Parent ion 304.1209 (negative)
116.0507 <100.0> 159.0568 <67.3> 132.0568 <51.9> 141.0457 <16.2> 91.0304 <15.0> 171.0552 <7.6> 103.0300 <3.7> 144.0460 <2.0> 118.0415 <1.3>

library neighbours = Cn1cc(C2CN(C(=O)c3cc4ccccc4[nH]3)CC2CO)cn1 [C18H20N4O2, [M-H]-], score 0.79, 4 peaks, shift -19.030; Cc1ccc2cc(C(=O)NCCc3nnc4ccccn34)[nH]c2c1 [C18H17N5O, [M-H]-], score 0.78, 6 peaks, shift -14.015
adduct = [M-H]-
candidate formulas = C17H15N5O (+1.7 ppm), C9H19N7O3S (+3.8 ppm), C11H17F2N5O3 (-5.8 ppm), C12H15F4N5 (+6.0 ppm); 30 CHNOPSFCl formulas within 10 ppm
formula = C17H15N5O
fragments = 171.0552 C10H7N2O-; 159.0568 C9H7N2O-; 141.0457 C9H5N2-; 132.0568 C7H6N3-; 116.0507 C8H6N-; 103.0300 C6H3N2-
smiles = O=C(NCCc1nnc2ccccn12)c1cc2ccccc2[nH]1
instrument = Bruker timsTOF Pro 2
collision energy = 40 eV
ccs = 169.6
